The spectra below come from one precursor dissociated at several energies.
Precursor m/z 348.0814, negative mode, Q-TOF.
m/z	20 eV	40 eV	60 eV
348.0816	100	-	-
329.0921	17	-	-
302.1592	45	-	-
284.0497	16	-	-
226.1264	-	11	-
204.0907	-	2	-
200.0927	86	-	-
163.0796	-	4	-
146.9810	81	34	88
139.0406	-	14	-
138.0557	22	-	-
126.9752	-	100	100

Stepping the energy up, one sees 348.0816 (C15H17ClF2NO4-) lose its lead to 126.9752 (C6HClF-).
Q: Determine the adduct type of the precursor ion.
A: [M-H]-
Q: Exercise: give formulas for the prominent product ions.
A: 284.0497 C13H12ClFNO3-, 200.0927 C9H14NO4-, 146.9810 C6H2ClF2-, 139.0406 C7H7O3-, 138.0557 C7H8NO2-, 126.9752 C6HClF-
Q: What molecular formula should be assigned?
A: C15H18ClF2NO4
Q: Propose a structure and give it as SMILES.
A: C(NC(=O)c1cc(F)c(Cl)cc1F)C1(OCCO)CCOCC1
